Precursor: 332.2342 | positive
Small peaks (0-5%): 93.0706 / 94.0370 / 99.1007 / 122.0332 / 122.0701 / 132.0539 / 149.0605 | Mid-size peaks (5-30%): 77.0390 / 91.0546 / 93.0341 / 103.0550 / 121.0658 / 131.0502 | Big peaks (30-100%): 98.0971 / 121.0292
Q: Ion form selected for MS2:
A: [M+H]+
Q: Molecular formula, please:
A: C19H29N3O2
Q: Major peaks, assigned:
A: 131.0502 C9H7O+; 121.0658 C8H9O+; 121.0292 C7H5O2+; 98.0971 C6H12N+; 93.0341 C6H5O+
Q: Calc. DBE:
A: 7
Q: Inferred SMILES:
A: CCOc1ccccc1C(=O)N1CCN(CC2CCNCC2)CC1
Q: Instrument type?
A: Bruker timsTOF Pro 2
Q: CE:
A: 60 eV
Q: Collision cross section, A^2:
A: 173.2
